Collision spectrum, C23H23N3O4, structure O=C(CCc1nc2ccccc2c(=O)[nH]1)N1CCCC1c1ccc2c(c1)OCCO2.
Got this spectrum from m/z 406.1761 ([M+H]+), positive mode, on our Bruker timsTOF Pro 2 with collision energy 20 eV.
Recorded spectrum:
tall (above 30% of base peak):
206.1180 [C12H16NO2+] 406.1772 [C23H24N3O4+] 201.0666 [C11H9N2O2+]
medium (5-30%):
189.0919 [C12H13O2+]
Collision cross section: 200.6
